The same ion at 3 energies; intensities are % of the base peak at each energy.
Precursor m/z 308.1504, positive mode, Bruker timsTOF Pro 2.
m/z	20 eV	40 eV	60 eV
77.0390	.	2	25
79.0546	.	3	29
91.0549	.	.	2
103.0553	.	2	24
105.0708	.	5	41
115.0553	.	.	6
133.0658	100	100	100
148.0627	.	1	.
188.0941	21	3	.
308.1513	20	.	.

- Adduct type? [M+H]+
- Assigned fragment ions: 188.0941 C9H10N5+; 133.0658 C9H9O+; 105.0708 C8H9+; 103.0553 C8H7+; 79.0546 C6H7+; 77.0390 C6H5+
- Give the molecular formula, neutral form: C17H17N5O
- Propose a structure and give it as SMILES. N(Cc1ccc2c(c1)CCO2)c1ncnc2c1ncn2C1CC1
